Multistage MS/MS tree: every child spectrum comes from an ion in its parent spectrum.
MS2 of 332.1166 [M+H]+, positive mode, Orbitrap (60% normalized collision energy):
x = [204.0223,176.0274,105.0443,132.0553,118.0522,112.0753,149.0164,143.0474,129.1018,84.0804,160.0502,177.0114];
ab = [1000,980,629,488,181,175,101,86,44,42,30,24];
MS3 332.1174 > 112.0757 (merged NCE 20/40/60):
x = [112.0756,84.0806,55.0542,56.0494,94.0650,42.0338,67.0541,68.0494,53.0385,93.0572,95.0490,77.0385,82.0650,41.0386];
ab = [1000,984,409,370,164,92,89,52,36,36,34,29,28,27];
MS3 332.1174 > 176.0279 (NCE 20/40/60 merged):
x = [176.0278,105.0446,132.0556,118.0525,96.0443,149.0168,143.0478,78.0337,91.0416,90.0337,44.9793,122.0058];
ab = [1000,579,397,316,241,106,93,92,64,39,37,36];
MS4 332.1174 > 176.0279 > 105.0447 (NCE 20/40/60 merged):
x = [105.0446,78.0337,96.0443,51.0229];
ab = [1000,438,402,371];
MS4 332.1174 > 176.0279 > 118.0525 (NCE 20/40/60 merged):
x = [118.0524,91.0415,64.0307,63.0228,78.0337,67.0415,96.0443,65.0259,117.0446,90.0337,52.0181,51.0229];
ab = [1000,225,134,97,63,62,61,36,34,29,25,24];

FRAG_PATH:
C15H18N5O2S+ -(C9H8N4OS)-> C6H10NO+
C15H18N5O2S+ -(C7H12N2O2)-> C8H6N3S+ -(C2HNS)-> C6H5N2+
C15H18N5O2S+ -(C7H12N2O2)-> C8H6N3S+ -(CNS)-> C7H6N2+
Question: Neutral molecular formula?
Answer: C15H17N5O2S
Question: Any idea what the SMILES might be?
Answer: NC(=O)C1CCN(C(=O)c2snc(-c3ccccn3)c2N)CC1
Question: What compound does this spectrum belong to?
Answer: 1-[4-AMINO-3-(PYRIDIN-2-YL)-1,2-THIAZOLE-5-CARBONYL]PIPERIDINE-4-CARBOXAMIDE
